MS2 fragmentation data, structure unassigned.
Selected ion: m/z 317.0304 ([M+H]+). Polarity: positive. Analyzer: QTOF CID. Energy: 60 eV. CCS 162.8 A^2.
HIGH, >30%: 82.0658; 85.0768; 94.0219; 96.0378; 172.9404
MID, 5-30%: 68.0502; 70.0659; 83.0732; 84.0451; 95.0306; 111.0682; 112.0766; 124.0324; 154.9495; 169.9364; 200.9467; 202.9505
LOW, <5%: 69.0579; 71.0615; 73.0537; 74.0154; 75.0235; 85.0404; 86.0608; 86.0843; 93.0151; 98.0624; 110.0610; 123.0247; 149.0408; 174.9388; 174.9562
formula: C12H14BrFN2O2
smiles: NC1CCN(C(=O)COc2ccc(Br)cc2F)C1
